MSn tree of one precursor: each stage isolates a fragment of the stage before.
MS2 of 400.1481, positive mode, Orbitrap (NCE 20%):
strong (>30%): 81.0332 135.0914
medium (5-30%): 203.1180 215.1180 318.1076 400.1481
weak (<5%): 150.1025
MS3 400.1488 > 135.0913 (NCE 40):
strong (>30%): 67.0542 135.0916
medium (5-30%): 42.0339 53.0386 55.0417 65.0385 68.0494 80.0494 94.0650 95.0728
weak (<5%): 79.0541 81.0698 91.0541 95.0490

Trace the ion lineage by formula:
C21H23FN3O2S+ -(C13H12FNO2S)-> C8H11N2+
{"adduct": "[M+H]+", "formula": "C21H22FN3O2S", "smiles": "Cn1nc(CN(Cc2ccco2)C(=O)CSc2ccc(F)cc2)c2c1CCC2"}
